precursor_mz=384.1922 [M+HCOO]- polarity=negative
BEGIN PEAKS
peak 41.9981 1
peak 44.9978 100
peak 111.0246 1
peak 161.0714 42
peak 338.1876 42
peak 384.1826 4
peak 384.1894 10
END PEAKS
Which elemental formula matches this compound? C20H25N3O2. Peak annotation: 338.1876 C20H24N3O2-, 161.0714 C9H9N2O-. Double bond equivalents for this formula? 10. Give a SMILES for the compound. O=C(Nc1ccc2c(c1)C(=O)NCC2)NC1CC2CC1C1CCCC21. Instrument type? Orbitrap ID-X. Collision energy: NCE 15/20/60 merged.
